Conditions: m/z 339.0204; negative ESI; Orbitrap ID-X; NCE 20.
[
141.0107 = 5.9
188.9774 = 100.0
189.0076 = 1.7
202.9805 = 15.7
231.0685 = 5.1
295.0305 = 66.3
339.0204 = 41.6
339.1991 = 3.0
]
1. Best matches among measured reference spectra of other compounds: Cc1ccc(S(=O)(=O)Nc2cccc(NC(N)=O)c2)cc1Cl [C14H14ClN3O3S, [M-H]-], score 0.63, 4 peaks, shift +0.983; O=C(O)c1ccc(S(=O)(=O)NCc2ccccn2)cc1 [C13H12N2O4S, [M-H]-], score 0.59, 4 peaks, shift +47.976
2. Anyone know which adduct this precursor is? [M-H]-
3. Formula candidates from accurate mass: C10H11F2N2O7P (+1.4 ppm), C14H13ClN2O4S (-2.3 ppm), C18H5ClN6 (+3.7 ppm), C15H8F4N2OS (-4.9 ppm); 69 CHNOPSFCl formulas within 5 ppm
4. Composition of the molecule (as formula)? C14H13ClN2O4S
5. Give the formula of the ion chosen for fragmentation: C14H12ClN2O4S-
6. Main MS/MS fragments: 295.0305 C13H12ClN2O2S-
7. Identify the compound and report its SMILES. Cc1cc(S(=O)(=O)NCc2cc(Cl)ccn2)ccc1C(=O)O
